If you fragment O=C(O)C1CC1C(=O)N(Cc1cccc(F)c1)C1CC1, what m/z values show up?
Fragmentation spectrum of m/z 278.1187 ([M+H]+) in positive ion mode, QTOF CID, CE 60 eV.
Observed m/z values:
83.0292: 36
89.0388: 5 (C7H5+)
109.0451: 100 (C7H6F+)
CCS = 161.5
